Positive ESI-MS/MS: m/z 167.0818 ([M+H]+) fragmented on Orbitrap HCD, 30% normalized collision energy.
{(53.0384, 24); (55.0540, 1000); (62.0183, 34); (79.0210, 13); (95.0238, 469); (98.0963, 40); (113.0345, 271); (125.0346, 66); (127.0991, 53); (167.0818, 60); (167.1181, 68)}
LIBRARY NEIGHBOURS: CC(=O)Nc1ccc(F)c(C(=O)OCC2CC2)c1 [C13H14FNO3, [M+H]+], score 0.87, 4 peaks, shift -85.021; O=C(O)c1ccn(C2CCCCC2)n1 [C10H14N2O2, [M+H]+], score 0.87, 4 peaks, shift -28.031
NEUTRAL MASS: 166.0742
FORMULA: C8H10N2O2
FRAGMENTS: 125.0346 C5H5N2O2+; 113.0345 C4H5N2O2+; 95.0238 C4H3N2O+; 55.0540 C4H7+
SMILES: O=C(O)c1ccnn1CC1CC1
